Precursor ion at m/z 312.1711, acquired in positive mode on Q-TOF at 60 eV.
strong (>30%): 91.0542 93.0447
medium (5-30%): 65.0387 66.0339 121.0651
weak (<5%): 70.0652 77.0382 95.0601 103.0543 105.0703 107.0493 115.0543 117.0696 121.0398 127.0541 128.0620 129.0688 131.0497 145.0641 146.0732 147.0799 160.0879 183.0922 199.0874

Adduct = [M+H]+
Formula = C18H21N3O2
Smiles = c1ccc(CC2CCCN2C(=O)c2cnc(C)cn2)c(OC)c1
Name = 2-{2-[(2-methoxyphenyl)methyl]pyrrolidine-1-carbonyl}-5-methylpyrazine
